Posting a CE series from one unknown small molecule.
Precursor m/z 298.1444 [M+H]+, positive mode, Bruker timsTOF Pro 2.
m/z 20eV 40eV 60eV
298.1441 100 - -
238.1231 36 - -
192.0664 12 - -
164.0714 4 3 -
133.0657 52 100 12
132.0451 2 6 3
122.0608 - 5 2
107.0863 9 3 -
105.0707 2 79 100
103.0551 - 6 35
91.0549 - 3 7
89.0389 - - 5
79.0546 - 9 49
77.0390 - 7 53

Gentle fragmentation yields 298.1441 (C18H20NO3+) as the main ion, while stronger fragmentation makes 105.0707 (C8H9+) the main ion.
{"fragments": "238.1231 C16H16NO+, 192.0664 C10H10NO3+, 133.0657 C9H9O+, 105.0707 C8H9+, 103.0551 C8H7+, 79.0546 C6H7+, 77.0390 C6H5+", "formula": "C18H19NO3", "smiles": "COC(=O)Cc1ccc(NC(=O)c2cc(C)cc(C)c2)cc1"}
